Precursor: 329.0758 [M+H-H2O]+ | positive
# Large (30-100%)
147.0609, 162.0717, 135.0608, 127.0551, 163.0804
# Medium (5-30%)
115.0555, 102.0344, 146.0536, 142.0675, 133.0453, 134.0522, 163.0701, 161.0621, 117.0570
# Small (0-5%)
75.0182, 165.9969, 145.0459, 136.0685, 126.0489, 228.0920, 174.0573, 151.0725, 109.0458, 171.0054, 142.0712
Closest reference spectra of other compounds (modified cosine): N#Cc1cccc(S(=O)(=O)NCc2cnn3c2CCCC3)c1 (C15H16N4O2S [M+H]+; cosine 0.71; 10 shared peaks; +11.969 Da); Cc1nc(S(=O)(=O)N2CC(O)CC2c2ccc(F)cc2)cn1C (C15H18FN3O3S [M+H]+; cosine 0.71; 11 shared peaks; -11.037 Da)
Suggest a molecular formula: C17H15FN2O3S
Write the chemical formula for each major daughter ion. 162.0717 C10H9FN+, 147.0609 C10H8F+, 135.0608 C9H8F+
Characteristic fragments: 109.0458 = fluorobenzyl
Resolved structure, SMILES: N#Cc1ccc(S(=O)(=O)N2CC(O)CC2c2ccc(F)cc2)cc1
MS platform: Bruker timsTOF Pro 2
Energy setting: 40 eV
CCS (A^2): 172.4
